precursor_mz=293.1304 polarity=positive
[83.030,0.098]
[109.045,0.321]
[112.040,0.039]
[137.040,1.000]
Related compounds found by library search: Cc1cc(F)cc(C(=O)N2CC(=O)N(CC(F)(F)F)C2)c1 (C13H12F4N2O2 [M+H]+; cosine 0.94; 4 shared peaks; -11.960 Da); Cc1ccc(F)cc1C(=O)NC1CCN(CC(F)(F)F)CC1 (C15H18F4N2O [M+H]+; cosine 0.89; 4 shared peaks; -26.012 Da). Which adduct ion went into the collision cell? [M+H]+. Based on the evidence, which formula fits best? C15H17FN2O3. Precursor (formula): C15H18FN2O3+. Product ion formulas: 137.040 C8H6FO+; 109.045 C7H6F+. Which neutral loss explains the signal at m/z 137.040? C7H12N2O2. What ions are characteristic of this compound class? 109.045 = fluorobenzyl. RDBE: 8. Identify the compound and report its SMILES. Cc1cc(F)ccc1C(=O)NCCCN1C(=O)CCC1=O. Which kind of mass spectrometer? Bruker timsTOF Pro 2. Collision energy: stepped 20/40/60 eV. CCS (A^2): 168.0.
